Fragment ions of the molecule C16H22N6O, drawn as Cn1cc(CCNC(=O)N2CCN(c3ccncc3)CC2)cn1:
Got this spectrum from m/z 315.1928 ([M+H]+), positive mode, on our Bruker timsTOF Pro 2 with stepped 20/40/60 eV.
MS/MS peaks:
315.193: 100 C16H23N6O+
164.119: 91 C9H14N3+
121.077: 37 C7H9N2+
107.061: 13 C6H7N2+
93.057: 10 C6H7N+
109.076: 9 C6H9N2+
94.065: 9 C6H8N+
80.050: 5 C5H6N+
95.061: 5 C5H7N2+
79.042: 4 C5H5N+
190.098: 3 C10H12N3O+
135.092: 3 C8H11N2+
CCS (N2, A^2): 169.6
